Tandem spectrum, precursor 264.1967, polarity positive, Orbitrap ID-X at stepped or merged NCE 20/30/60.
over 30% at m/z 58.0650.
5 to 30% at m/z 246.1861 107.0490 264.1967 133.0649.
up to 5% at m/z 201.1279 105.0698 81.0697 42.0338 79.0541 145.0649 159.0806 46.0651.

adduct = [M+H]+
neutral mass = 263.1885
candidate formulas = C9H25N7S (+0.8 ppm), C13H26FNO3 (-0.9 ppm), C16H25NO2 (+3.4 ppm)
formula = C16H25NO2
diagnostic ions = 58.0650 = dimethyliminium
class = Organic oxygen compounds > Organooxygen compounds > Alcohols and polyols
smiles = CN(C)CC(c1ccc(O)cc1)C1(O)CCCCC1
name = Desvenlafaxine
